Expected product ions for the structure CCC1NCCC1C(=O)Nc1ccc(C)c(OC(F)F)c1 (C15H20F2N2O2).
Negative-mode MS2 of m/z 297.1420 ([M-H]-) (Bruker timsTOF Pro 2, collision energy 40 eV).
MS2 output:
**+++ (> 30 %)** 124.0572 [C7H7FN-], 172.0585 [C8H8F2NO-]
**++ (5–30 %)** 104.0504 [C7H6N-], 152.0519 [C8H7FNO-]
**+ (≤ 5 %)** 103.0423 [C7H5N-], 122.0606 [C7H8NO-], 132.0458 [C8H6NO-], 226.0685 [C11H10F2NO2-], 297.1420 [C15H19F2N2O2-]
